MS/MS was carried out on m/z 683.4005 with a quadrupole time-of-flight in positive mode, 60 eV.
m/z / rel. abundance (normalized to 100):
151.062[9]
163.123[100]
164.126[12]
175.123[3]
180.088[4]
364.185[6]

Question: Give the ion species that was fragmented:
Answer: [2M+H]+
Question: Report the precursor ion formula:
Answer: C34H47N14O2+
Question: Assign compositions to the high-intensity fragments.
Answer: 180.088 C7H10N5O+, 163.123 C10H15N2+, 151.062 C6H7N4O+
Question: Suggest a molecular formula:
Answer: C17H23N7O
Question: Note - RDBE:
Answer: 10
Question: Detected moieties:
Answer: amide; imidazole
Question: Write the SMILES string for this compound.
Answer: CC1(C)CN(C(=O)c2nc3n(n2)CCCN3)C1c1nccn1C1CC1
